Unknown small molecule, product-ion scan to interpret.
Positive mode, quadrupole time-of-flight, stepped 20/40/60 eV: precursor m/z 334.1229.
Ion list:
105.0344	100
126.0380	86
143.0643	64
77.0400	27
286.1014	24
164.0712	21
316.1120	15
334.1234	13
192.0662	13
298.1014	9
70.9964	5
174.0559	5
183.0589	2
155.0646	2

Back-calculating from [M+H]+, 334.1229 - 1.0073 yields a neutral mass of 333.1156 Da.
Candidates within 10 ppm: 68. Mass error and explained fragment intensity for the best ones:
C13H20FN3O4S -0.7 ppm, 99%
C16H19N3O3S +2.7 ppm, 100%
C10H20N7O2PS +5.8 ppm, 100%
Equal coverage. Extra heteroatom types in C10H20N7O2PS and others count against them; C16H19N3O3S stands (+2.7 ppm, RDBE 9).
Major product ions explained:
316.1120 C16H18N3O2S+, loss of water (H2O)
286.1014 C15H16N3OS+, loss of CH4O2
164.0712 C9H10NO2+, loss of C7H10N2OS
143.0643 C6H11N2S+, loss of C10H9NO3
126.0380 C6H8NS+, loss of C10H12N2O3
105.0344 C7H5O+, loss of C9H15N3O2S; benzoyl
77.0400 C6H5+, loss of C10H15N3O3S; phenyl
Identified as N-[(2-ethyl-1,3-thiazol-4-yl)methyl]-3-hydroxy-2-(phenylformamido)propanamide (C16H19N3O3S); SMILES: CCc1nc(CNC(=O)C(CO)NC(=O)c2ccccc2)cs1
